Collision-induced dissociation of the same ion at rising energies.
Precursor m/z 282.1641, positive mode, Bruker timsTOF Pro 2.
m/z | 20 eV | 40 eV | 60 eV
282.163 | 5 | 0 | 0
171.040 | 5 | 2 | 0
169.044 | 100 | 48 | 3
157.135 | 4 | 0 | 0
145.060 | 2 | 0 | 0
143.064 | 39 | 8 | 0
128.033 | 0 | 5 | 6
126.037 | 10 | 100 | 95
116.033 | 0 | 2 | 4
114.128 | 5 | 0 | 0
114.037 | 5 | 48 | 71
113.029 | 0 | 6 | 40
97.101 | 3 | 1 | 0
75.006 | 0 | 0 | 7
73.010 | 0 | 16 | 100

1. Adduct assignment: [M+H]+
2. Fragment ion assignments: 169.044 C7H9N2OS+, 143.064 C6H11N2S+, 126.037 C6H8NS+, 114.037 C5H8NS+, 113.029 C5H7NS+
3. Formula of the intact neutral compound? C14H23N3OS
4. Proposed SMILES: CCCC1(CNC(=O)NCCc2ncc(C)s2)CC1
